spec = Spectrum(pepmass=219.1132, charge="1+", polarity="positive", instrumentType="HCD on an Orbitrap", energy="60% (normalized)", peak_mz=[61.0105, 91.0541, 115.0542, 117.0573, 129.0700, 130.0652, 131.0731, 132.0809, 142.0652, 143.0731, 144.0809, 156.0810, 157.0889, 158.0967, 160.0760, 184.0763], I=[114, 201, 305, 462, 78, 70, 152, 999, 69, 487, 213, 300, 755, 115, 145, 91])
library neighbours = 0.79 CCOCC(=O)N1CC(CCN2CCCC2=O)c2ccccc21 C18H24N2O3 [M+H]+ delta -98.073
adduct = [M+H]+
candidate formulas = C12H14N2O2 (+1.8 ppm), C9H15FN2O3 (-3.4 ppm)
formula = C12H14N2O2
fragments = 157.0889 C11H11N+; 143.0731 C10H9N+; 132.0809 C9H10N+
class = Organoheterocyclic compounds > Indoles and derivatives > Indolyl carboxylic acids and derivatives
np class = Amino acids and Peptides > Small peptides > Aminoacids
smiles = Cn1cc(CC(N)C(=O)O)c2ccccc21
name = 1-Methyl-L-tryptophan
reported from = Aspergillus fumigatus
